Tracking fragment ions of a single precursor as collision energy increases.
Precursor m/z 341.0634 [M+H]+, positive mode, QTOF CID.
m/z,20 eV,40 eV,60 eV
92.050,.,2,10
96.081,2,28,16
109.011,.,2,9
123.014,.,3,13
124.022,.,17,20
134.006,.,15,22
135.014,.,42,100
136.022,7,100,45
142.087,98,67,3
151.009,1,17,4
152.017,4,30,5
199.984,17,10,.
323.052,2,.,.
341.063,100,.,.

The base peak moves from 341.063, C14H17N2O4S2+, at the lowest energy to 135.014, C7H5NS+, at the highest.
FRAGMENTS: 199.984 C7H6NO2S2+; 152.017 C7H6NOS+; 151.009 C7H5NOS+; 142.087 C7H12NO2+; 136.022 C7H6NS+; 135.014 C7H5NS+; 134.006 C7H4NS+; 124.022 C6H6NS+
FORMULA: C14H16N2O4S2
SMILES: CCC1C(C(=O)O)CCN1S(=O)(=O)c1cnc2ccsc2c1
